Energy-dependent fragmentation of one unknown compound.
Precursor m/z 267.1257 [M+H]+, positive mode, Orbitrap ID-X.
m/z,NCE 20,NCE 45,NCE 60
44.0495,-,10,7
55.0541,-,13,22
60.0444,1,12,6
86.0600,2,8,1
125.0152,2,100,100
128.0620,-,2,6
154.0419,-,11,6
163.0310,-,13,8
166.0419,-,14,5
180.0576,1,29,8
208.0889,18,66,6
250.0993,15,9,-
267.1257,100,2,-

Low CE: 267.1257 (C14H20ClN2O+) most intense. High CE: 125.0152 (C7H6Cl+) most intense.
Q: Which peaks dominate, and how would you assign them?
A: 250.0993 C14H17ClNO+; 208.0889 C12H15ClN+; 180.0576 C10H11ClN+; 166.0419 C9H9ClN+; 163.0310 C10H8Cl+; 154.0419 C8H9ClN+; 125.0152 C7H6Cl+; 60.0444 C2H6NO+
Q: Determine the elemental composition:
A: C14H19ClN2O
Q: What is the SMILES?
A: C1CNC(Cc2ccc(Cl)cc2)CC1NC(C)=O
